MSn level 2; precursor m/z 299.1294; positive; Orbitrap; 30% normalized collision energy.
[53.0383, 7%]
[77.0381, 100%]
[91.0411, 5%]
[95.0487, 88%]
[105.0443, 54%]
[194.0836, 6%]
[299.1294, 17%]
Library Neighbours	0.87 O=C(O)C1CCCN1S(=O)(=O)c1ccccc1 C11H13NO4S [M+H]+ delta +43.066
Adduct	[M]+
Formula	C19H15N4+
Precursor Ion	C19H15N4+
Fragments	77.0381 C6H5+
Class	Tetrazoles
Smiles	c1ccc(-c2nn(-c3ccccc3)[n+](-c3ccccc3)n2)cc1
Name	Triphenyltetrazolium
